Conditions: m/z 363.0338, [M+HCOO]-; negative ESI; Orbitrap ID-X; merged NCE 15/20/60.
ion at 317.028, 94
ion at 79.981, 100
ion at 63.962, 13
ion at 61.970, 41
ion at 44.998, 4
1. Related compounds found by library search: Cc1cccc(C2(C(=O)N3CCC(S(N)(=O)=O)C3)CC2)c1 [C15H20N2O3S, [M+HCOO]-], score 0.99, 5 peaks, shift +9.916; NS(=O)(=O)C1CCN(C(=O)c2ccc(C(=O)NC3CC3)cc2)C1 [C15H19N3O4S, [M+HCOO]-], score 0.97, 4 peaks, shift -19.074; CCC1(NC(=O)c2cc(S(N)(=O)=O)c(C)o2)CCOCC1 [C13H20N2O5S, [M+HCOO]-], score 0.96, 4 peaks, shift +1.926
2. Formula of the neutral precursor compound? C11H12ClFN4O2S
3. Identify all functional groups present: sulfonamide; benzene ring; aryl fluoride; aryl chloride
4. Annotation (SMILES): NS(=O)(=O)CCc1cn(Cc2ccc(F)c(Cl)c2)nn1
